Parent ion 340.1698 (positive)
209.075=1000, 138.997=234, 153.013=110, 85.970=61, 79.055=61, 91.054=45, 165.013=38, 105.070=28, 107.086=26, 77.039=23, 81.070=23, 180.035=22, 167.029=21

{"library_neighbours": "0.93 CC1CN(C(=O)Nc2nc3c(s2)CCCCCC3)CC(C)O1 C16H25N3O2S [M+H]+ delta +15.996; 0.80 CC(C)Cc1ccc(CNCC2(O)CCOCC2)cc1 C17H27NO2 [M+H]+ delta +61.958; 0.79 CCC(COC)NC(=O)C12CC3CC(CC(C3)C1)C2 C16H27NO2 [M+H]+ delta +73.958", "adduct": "[M+H]+", "candidate_formulas": "C16H23ClFN5 (-0.2 ppm), C16H25N3O3S (+2.5 ppm), C11H26ClN7OS (+5.1 ppm), C17H26NO4P (+7.6 ppm); 41 CHNOPSFCl formulas within 10 ppm", "formula": "C16H25N3O3S", "smiles": "COCC1CN(C(=O)Nc2nc3c(s2)CCCCCC3)CCO1", "instrument": "Bruker timsTOF Pro 2", "collision_energy": "60 eV", "ccs": "181.4"}
